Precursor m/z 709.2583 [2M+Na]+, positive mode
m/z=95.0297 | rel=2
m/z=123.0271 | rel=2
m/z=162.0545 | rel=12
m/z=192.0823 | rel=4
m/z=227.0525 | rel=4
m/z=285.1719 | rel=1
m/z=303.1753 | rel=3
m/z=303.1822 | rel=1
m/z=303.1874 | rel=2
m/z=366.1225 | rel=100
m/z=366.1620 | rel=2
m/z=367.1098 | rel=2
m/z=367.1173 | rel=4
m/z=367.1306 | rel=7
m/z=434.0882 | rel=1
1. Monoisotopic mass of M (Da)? 343.1332
2. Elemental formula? C18H18FN3O3
3. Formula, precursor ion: C36H36F2N6NaO6+
4. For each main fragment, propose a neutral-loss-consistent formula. 366.1225 C18H18FN3NaO3+; 162.0545 C9H8NO2+
5. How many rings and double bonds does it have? 11
6. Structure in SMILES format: c1cc(F)cc(-c2nnc(C3(C)CN(C(=O)C(C)OCC#C)C3)o2)c1
7. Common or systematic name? 1-{3-[5-(3-fluorophenyl)-1,3,4-oxadiazol-2-yl]-3-methylazetidin-1-yl}-2-(prop-2-yn-1-yloxy)propan-1-one
8. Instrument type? Bruker timsTOF Pro 2
9. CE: 60 eV
10. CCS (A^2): 253.9
